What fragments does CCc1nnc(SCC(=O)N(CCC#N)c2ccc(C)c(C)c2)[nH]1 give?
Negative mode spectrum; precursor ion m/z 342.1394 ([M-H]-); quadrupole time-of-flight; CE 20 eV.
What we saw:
128.029 / 5% | 140.028 / 3% | 168.024 / 52% | 215.131 / 20% | 289.113 / 100%
